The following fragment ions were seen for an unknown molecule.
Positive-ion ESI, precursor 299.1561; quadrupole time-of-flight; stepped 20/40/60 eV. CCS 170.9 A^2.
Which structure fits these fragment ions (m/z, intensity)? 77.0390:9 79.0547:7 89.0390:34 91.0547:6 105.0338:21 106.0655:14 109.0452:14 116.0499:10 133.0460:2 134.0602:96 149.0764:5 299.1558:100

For [M+H]+ the neutral molecule weighs 299.1561 - 1.0073 = 298.1488.
Accurate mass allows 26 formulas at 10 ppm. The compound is C18H19FN2O (+2.3 ppm, 10 rings plus double bonds).
Consistent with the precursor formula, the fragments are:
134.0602 C8H8NO+, loss of C10H12FN
109.0452 C7H6F+, loss of C11H14N2O; fluorobenzyl
106.0655 C7H8N+, loss of C11H12FNO
105.0338 C7H5O+, loss of C11H15FN2; benzoyl
89.0390 C7H5+, loss of C11H15FN2O
Fragment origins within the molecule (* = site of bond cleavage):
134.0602 *C(=O)c1ccc(CN)cc1
109.0452 *Cc1cccc(F)c1*
106.0655 *c1ccc(CN)cc1
105.0338 *C(=O)c1ccc(*)cc1
Thus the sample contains 1-[4-(8-fluoro-1-methyl-1,2,3,4-tetrahydroisoquinoline-2-carbonyl)phenyl]methanamine (C18H19FN2O), drawn as CC1c2c(F)cccc2CCN1C(=O)c1ccc(CN)cc1.
